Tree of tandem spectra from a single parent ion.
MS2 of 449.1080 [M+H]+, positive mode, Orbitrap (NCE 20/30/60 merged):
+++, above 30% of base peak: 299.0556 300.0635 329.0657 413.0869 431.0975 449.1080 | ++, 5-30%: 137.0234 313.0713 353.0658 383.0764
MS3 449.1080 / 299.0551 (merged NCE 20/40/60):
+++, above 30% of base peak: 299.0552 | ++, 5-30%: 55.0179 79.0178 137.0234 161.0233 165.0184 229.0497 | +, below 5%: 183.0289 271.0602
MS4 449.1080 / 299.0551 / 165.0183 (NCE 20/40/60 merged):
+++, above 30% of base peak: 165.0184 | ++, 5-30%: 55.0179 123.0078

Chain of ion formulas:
C21H21O11+, minus C5H10O5 gives C16H11O6+
Predicted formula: C21H20O11. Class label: Flavonoids / Flavonoid glycosides. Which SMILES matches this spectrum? O=c1cc(-c2ccc(O)c(O)c2)oc2c(C3OC(CO)C(O)C(O)C3O)c(O)cc(O)c12. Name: Orientin.
